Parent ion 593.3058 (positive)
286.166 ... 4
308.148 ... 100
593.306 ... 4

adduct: [2M+Na]+
formula: C14H23NO5
fragments: 308.148 C14H23NNaO5+
instrument: Bruker timsTOF Pro 2
collision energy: 20 eV
ccs: 228.5
